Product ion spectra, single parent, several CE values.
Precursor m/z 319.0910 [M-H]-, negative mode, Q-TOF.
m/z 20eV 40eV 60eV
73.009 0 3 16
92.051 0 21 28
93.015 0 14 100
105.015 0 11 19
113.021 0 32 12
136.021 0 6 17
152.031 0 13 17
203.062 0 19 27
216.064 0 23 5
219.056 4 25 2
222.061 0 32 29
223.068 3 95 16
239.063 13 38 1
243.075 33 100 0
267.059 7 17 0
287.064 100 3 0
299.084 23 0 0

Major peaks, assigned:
299.084 C16H12FN2O3-; 287.064 C15H9F2N2O2-; 243.075 C14H9F2N2-; 219.056 C14H7N2O-; 152.031 C8H4F2N-; 113.021 C6H3F2-; 105.015 C7H2F-; 92.051 C6H6N-
So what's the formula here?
C16H14F2N2O3
SMILES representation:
COC(=O)C(NC(=O)c1cncc(C)c1)c1ccc(F)cc1F
